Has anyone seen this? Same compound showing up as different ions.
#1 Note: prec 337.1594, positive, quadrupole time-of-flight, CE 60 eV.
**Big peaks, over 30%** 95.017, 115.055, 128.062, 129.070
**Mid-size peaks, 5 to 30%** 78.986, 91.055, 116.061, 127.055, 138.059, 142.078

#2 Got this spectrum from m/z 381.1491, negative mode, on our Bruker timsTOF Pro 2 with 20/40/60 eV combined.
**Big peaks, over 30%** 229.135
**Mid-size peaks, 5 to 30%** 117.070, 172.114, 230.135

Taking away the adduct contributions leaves 336.1521 from 337.1594 as [M+H]+, 336.1509 from 381.1491 as [M+HCOO]-.
Neutral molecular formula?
C17H24N2O3S
What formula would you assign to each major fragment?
from the [M+HCOO]- precursor, 229.135 C14H17N2O-, 172.114 C12H14N-, 117.070 C9H9-
Deduced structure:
CN(CCS(C)(=O)=O)C(=O)NCC1CC12CCc1ccccc12
